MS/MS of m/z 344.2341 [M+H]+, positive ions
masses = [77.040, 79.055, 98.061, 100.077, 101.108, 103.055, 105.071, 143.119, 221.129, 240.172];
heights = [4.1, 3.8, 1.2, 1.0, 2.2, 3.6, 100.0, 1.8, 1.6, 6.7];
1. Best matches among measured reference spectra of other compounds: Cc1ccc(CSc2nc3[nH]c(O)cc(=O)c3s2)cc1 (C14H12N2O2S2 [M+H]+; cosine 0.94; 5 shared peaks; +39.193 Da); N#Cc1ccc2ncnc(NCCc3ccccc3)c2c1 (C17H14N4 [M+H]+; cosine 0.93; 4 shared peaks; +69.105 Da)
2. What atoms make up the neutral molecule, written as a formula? C20H29N3O2
3. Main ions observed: 240.172 C12H22N3O2+, 105.071 C8H9+, 103.055 C8H7+, 79.055 C6H7+, 77.040 C6H5+
4. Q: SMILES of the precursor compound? c1(C)ccccc1CN1CCCN(C(=O)CC2CCCC(=O)N2)CC1
5. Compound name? 6-(2-{4-[(2-methylphenyl)methyl]-1,4-diazepan-1-yl}-2-oxoethyl)piperidin-2-one
6. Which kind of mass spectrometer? Bruker timsTOF Pro 2
7. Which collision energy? 40 eV
8. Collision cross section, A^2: 178.9
